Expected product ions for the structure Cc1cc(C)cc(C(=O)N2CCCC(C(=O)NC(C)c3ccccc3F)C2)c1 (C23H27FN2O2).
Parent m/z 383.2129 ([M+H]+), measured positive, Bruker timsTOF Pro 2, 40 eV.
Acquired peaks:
BEGIN PEAKS
103.0545=0.04
105.0702=0.18
123.0608=0.10
133.0652=1.00
216.1387=0.02
244.1348=0.02
END PEAKS
